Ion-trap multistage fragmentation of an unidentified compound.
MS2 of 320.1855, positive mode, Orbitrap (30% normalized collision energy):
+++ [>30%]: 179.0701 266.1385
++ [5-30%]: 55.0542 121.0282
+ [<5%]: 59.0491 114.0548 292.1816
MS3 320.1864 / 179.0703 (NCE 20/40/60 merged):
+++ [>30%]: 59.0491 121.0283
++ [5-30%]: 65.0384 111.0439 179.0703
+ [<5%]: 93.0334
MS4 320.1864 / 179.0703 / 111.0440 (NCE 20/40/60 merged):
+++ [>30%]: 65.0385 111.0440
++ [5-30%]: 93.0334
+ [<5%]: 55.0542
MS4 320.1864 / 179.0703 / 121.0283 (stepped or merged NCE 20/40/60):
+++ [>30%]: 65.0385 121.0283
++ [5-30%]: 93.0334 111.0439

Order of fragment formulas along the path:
C18H26NO4+, minus C8H15NO gives C10H11O3+, minus C4H4O gives C6H7O2+
C18H26NO4+, minus C8H15NO gives C10H11O3+, minus C3H6O gives C7H5O2+
Question: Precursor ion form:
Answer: [M+H]+
Question: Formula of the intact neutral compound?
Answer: C18H25NO4
Question: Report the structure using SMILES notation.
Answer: COCCOc1ccc(C(=O)N2CCC(OCC3CC3)C2)cc1
